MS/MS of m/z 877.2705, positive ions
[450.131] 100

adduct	[2M+Na]+
neutral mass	427.1413
formula	C18H25N3O7S
precursor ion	C36H50N6NaO14S2+
fragments	450.131 C18H25N3NaO7S+
instrument	Bruker timsTOF Pro 2
collision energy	20 eV
ccs	284.6
